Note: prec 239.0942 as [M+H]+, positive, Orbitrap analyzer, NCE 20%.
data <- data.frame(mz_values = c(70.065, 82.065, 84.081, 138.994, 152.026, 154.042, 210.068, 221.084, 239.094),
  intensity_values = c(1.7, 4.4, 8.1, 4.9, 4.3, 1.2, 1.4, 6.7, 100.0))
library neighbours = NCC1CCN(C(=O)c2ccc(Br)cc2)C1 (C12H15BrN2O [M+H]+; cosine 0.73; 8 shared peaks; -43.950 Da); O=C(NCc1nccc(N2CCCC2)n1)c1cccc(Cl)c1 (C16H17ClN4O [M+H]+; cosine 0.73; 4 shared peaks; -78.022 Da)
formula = C12H15ClN2O
fragments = 221.084 C12H14ClN2+; 152.026 C8H7ClN+; 138.994 C7H4ClO+; 84.081 C5H10N+; 82.065 C5H8N+
neutral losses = H2O (water) to 221.084
smiles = O=C(NCC1CCNC1)c1cccc(Cl)c1
